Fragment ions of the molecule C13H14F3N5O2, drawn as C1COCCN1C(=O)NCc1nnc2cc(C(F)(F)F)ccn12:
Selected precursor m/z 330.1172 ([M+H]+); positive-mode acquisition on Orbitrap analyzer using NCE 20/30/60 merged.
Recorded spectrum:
above 30% of base peak | 243.049 [C9H6F3N4O+], 200.043 [C8H5F3N3+], 88.076 [C4H10NO+]
5-30% | 330.117 [C13H15F3N5O2+], 70.029 [C3H4NO+], 114.055 [C5H8NO2+], 188.043 [C7H5F3N3+]
below 5% | 164.032, 141.026
